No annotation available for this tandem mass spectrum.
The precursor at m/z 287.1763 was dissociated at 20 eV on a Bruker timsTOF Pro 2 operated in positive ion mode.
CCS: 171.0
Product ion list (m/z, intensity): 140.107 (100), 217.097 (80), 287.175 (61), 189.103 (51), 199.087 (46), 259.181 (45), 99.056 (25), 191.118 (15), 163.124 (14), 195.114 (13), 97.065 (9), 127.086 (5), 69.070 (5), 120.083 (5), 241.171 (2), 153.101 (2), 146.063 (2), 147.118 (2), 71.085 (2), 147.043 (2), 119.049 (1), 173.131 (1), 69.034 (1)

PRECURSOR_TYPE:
[M+H-H2O]+
Mass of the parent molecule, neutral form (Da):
304.1787
How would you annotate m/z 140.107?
C8H14NO+
Formula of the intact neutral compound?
C17H24N2O3
How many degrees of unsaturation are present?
7
What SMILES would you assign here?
COCc1ccc(C2CCCN2C(=O)NC2C=CCCC2)o1
